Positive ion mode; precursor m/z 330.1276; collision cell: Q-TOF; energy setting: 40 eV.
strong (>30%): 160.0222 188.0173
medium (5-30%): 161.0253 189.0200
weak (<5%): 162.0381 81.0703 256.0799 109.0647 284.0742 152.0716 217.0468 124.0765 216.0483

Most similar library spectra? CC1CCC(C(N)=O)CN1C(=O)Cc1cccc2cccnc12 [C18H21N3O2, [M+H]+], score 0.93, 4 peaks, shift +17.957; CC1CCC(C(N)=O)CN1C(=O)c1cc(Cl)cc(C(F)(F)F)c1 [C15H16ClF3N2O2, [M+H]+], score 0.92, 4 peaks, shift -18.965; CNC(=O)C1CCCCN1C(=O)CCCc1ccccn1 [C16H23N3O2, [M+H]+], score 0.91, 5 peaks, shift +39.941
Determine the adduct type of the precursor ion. [M+H]+
Possible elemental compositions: C9H21ClFN7OS (+0.7 ppm), C15H13F2N7 (+0.8 ppm), C17H19N3O2S (+1.6 ppm), C15H24NO3PS (-3.4 ppm), C11H21F2N3O4S (-5.3 ppm); 52 CHNOPSFCl formulas within 10 ppm
Formula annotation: C17H19N3O2S
Which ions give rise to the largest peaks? 256.0799 C15H14NOS+, 188.0173 C10H6NOS+, 162.0381 C9H8NS+, 160.0222 C9H6NS+, 81.0703 C6H9+
Resolved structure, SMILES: CC1CCC(C(N)=O)CN1C(=O)c1cnc(-c2ccccc2)s1
